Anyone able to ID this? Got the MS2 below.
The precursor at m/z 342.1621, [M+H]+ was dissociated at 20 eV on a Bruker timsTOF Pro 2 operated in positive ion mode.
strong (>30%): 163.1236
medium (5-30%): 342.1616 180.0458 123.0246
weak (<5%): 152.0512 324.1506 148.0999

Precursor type [M+H]+; M(neutral) = 342.1621 - 1.0073 = 341.1548 Da.
Of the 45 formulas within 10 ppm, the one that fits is C19H20FN3O2 (+2.5 ppm, RDBE 11).
Formulas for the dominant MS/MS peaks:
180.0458 C9H7FNO2+, loss of C10H14N2
152.0512 C8H7FNO+, loss of C11H14N2O
123.0246 C7H4FO+, loss of C12H17N3O
Formula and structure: C19H20FN3O2; CN1CCCN(C(=O)CNC(=O)c2ccc(F)cc2)c2ccccc21
